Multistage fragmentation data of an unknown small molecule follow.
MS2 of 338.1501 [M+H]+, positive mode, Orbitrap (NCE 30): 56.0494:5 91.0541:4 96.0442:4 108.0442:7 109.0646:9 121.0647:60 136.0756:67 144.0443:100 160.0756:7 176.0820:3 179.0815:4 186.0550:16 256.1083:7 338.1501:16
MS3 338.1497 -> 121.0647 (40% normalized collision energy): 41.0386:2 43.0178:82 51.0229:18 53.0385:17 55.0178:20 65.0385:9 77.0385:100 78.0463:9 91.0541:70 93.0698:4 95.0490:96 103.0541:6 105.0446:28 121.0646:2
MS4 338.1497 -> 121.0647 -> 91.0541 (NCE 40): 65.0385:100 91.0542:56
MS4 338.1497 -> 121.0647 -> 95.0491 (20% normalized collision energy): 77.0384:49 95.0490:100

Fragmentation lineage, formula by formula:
C19H20N3O3+ -(C11H11N3O2)-> C8H9O+ -(CH2O)-> C7H7+
C19H20N3O3+ -(C11H11N3O2)-> C8H9O+ -(C2H2)-> C6H7O+
1. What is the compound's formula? C19H19N3O3
2. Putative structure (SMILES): CCC(=NNC(=O)c1c(-c2ccccc2)noc1C)c1ccc(C)o1
